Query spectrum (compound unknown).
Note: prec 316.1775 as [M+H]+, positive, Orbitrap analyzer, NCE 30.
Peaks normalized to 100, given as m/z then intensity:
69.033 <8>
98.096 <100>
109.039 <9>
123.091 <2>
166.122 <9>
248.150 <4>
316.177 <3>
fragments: 166.122 C10H16NO+, 109.039 C5H5N2O+, 98.096 C6H12N+
formula: C16H21N5O2
groups: amide; pyrazole
smiles: Cn1cc(-c2nc(C3CCCCCN3C(=O)C3CC3)no2)cn1
